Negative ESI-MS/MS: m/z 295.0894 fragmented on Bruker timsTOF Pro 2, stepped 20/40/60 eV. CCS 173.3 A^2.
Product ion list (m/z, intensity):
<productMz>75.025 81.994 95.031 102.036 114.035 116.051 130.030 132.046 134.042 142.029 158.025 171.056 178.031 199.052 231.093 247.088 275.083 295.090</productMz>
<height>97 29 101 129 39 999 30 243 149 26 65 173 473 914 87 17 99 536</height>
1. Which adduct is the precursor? [M-H]-
2. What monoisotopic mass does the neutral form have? 296.0961
3. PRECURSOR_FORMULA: C17H12FN2O2-
4. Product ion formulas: 199.052 C11H7N2O2-, 178.031 C9H5FNO2-, 171.056 C10H7N2O-, 134.042 C8H5FN-, 132.046 C8H6NO-
5. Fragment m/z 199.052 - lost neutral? C6H5F
6. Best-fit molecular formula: C17H13FN2O2
7. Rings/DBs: 12
8. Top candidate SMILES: C#Cc1cccc(NC(=O)CNC(=O)c2ccccc2F)c1
9. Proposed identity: N-(3-ethynylphenyl)-2-[(2-fluorophenyl)formamido]acetamide
